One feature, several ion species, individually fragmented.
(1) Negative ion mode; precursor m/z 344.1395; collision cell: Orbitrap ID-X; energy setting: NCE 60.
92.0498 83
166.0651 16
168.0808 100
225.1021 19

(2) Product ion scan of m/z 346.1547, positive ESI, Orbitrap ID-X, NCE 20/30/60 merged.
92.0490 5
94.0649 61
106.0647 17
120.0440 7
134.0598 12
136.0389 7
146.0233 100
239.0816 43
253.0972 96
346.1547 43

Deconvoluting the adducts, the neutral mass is 345.1468 from 344.1395 as [M-H]-; 345.1474 from 346.1547 as [M+H]+.
1. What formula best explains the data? C21H19N3O2
2. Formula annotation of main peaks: from the [M-H]- precursor, 225.1021 C14H13N2O-, 168.0808 C12H10N-, 166.0651 C12H8N-, 92.0498 C6H6N-
3. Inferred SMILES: c1ccccc1NC(=O)Nc1cccc(C(=O)N(C)c2ccccc2)c1
4. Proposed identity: 3-[(anilinocarbonyl)amino]-N-methyl-N-phenylbenzamide
